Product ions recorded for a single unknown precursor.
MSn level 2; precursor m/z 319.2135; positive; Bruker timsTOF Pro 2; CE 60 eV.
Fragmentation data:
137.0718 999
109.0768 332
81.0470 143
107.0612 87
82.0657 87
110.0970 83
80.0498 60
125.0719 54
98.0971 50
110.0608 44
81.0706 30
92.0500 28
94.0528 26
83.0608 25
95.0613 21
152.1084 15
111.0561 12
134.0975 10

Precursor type [M+H]+; M(neutral) = 319.2135 - 1.0073 = 318.2062 Da.
13 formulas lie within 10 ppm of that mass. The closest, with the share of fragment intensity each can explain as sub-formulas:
C17H26N4O2 +2.0 ppm, 93%
C15H31N2O3P -3.2 ppm, 47%
C10H23FN10O +6.9 ppm, 93%
Tie-break: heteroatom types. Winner C17H26N4O2 (+2.0 ppm, RDBE 7); runner-up C10H23FN10O needs more element kinds.
Peak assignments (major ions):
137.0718 C7H9N2O+, loss of C10H18N2O
109.0768 C6H9N2+, loss of C11H18N2O2
107.0612 C6H7N2+, loss of C11H20N2O2
82.0657 C5H8N+, loss of C12H19N3O2
81.0470 C4H5N2+, loss of C13H22N2O2
Explained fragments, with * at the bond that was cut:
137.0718 *Cc1cnc2n1CCOC2
Structure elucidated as C1CC(=O)N(C2CCCN(Cc3cnc4n3CCOC4)CC2)C1; its formula is C17H26N4O2.
